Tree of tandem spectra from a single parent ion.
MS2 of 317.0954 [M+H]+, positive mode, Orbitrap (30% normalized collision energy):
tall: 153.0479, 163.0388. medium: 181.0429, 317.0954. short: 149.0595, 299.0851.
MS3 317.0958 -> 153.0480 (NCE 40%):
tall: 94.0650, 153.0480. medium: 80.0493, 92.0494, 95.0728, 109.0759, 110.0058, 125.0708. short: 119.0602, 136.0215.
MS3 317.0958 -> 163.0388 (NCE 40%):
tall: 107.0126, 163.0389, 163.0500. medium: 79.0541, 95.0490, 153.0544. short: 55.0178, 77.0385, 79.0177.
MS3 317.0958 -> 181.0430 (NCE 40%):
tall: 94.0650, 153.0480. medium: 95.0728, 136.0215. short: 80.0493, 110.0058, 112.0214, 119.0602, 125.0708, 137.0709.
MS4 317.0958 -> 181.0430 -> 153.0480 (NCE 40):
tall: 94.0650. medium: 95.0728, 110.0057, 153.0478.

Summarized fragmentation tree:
C16H17N2O3S+ -(C9H8O3)-> C7H9N2S+
C16H17N2O3S+ -(C7H10N2S)-> C9H7O3+
C16H17N2O3S+ -(C8H8O2)-> C8H9N2OS+ -(CO)-> C7H9N2S+
Which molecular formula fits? C16H16N2O3S
Compound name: 1-(2,3-dihydro-1,4-benzodioxin-6-yl)-2-[(4,6-dimethyl-2-pyrimidinyl)sulfanyl]ethanone
Connectivity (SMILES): c1cc(C(=O)CSc2nc(C)cc(C)n2)cc2c1OCCO2
